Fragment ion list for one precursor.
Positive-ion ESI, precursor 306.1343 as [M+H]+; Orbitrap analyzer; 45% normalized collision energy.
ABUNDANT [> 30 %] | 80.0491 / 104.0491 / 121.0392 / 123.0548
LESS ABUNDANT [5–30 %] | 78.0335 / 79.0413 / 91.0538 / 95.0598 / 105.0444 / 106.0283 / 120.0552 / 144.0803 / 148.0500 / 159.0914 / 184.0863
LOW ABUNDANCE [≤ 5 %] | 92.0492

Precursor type [M+H]+; M(neutral) = 306.1343 - 1.0073 = 305.1270 Da.
Filtering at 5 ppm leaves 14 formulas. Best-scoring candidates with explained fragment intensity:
C9H19N7O3S 0.0 ppm, 87%
C17H15N5O -2.1 ppm, 100%
C12H15F4N5 +2.2 ppm, 64%
C9H17ClFN9 -3.0 ppm, 63%
Note: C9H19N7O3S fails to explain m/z 159.0914, but C17H15N5O accounts for it as C10H11N2+.
The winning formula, C17H15N5O, shows a -2.1 ppm deviation and RDBE 13.
Top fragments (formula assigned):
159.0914 C10H11N2+, loss of C7H5N3O
123.0548 C6H7N2O+, loss of C11H9N3
121.0392 C6H5N2O+, loss of C11H11N3
120.0552 C6H6N3+, loss of C11H10N2O
80.0491 C5H6N+, loss of C12H10N4O
Bond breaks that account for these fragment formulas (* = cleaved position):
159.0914 *c1nn(-c2ccccc2)cc1C
123.0548 *NC(=O)c1ccncc1
121.0392 *NC(=O)c1ccncc1
80.0491 *c1ccncc1
Output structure Cc1cn(-c2ccccc2)nc1C=NNC(=O)c1ccncc1, formula C17H15N5O.
